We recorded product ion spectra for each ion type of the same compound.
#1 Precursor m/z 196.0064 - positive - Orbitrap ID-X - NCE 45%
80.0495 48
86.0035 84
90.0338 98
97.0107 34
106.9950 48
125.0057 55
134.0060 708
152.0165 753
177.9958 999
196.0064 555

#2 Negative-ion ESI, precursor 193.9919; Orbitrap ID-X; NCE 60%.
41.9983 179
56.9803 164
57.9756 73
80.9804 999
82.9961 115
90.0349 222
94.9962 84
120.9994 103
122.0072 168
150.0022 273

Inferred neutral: 194.9991 from 196.0064 as [M+H]+, 194.9992 from 193.9919 as [M-H]-
{"formula": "C8H5NO3S", "fragments": "from the [M-H]- precursor, 150.0022 C7H4NOS-; 122.0072 C6H4NS-; 120.9994 C6H3NS-; 41.9983 CNO-", "smiles": "O=C(O)c1cc2cc[nH]c(=O)c2s1"}
